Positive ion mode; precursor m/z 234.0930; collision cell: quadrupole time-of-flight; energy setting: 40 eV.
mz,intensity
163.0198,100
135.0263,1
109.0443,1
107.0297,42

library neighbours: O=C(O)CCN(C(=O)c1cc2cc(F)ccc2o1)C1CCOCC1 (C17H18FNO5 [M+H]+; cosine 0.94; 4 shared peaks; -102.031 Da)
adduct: [M+H-H2O]+
neutral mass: 251.0958
formula: C13H14FNO3
precursor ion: C13H13FNO2+
smiles: CC(CO)CNC(=O)c1cc2cccc(F)c2o1
